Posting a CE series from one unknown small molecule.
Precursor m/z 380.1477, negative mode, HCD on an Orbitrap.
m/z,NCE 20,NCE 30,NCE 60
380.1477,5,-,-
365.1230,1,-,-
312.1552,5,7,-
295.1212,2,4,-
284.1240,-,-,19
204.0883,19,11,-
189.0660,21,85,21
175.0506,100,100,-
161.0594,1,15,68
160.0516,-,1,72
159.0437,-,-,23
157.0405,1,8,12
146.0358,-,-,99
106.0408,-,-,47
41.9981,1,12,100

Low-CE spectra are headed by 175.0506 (C9H7N2O2-); high-CE spectra are headed by 41.9981 (CNO-).
{"adduct": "[M-H]-", "fragments": "204.0883 C9H10N5O-, 175.0506 C9H7N2O2-, 160.0516 C8H6N3O-, 159.0437 C8H5N3O-, 157.0405 C9H5N2O-, 41.9981 CNO-", "formula": "C18H19N7O3", "smiles": "COc1ccc(NC(=O)NCc2cccc(C(N)=O)c2)cc1-n1nnnc1C"}
